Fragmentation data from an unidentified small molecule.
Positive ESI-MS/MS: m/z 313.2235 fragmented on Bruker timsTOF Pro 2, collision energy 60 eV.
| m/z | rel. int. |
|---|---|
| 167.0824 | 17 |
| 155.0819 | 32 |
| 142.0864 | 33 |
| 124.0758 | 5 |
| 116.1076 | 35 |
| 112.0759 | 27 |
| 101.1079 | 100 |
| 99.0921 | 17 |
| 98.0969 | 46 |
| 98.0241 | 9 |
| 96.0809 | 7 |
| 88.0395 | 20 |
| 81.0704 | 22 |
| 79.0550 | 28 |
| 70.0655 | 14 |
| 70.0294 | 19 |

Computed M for [M+H]+: 313.2235 - 1.0073 = 312.2162
Even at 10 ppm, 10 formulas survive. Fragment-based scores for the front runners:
C15H28N4O3 +0.3 ppm, 100%
C9H29N8O2P +3.6 ppm, 54%
C13H25FN8 -7.7 ppm, 55%
C11H24N10O +8.9 ppm, 89%
Checked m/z 167.0824 again - fits C8H11N2O2+ under C15H28N4O3, nothing fits under C11H24N10O.
Scoring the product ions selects C15H28N4O3 (mass error +0.3 ppm, RDBE 4).
MS2 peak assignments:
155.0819 C7H11N2O2+, loss of C8H18N2O
142.0864 C7H12NO2+, loss of C8H17N3O
116.1076 C6H14NO+, loss of C9H15N3O2
101.1079 C5H13N2+, loss of C10H16N2O3
98.0969 C6H12N+, loss of C9H17N3O3
Parts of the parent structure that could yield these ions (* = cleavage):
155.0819 *NC(=O)N1CCCC(CO)C1
142.0864 *C(=O)N1CCCC(CO)C1
116.1076 *N1CCCC(CO)C1
101.1079 *N1CCN(C)CC1
Structure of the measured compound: 3-(hydroxymethyl)-N-[3-(4-methylpiperazin-1-yl)-3-oxopropyl]piperidine-1-carboxamide, C15H28N4O3, CN1CCN(C(=O)CCNC(=O)N2CCCC(CO)C2)CC1.
